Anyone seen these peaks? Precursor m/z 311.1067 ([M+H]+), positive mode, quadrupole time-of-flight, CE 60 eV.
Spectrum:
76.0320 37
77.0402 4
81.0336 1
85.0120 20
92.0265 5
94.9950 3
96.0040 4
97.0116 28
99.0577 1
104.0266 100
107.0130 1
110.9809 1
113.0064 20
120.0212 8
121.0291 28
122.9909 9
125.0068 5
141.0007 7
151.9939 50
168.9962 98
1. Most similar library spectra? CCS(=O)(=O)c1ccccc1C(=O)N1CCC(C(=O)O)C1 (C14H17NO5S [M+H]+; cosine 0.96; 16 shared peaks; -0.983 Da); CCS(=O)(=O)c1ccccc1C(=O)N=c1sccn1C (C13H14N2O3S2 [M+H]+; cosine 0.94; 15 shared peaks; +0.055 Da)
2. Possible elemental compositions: C14H18N2O4S (+2.2 ppm), C14H18F4OS (-6.5 ppm), C20H13F3 (+8.0 ppm); 54 CHNOPSFCl formulas within 10 ppm
3. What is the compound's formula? C14H18N2O4S
4. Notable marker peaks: 77.0402 = phenyl
5. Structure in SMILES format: CC(C)S(=O)(=O)c1ccccc1C(=O)N1CC(=O)N(C)C1
6. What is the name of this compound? 3-methyl-1-[2-(propane-2-sulfonyl)benzoyl]imidazolidin-4-one
